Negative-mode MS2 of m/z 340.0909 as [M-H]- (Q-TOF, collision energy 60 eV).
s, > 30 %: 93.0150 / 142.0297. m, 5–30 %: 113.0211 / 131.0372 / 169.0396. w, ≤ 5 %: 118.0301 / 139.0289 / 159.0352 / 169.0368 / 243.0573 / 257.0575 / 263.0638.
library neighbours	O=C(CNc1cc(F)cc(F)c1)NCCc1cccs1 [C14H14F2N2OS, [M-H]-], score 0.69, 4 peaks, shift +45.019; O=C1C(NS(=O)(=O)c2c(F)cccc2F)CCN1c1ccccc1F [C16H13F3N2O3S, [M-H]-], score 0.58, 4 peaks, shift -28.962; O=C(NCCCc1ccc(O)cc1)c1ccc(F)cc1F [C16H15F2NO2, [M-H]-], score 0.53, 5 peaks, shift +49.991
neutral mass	341.0976
formula	C18H13F2N3O2
fragments	169.0396 C10H5N2O-, 139.0289 C9H3N2-, 131.0372 C8H5NO-, 113.0211 C6H3F2-, 93.0150 C6H2F-
smiles	OCC(Nc1ncnc2c1oc1ccccc12)c1c(F)cccc1F
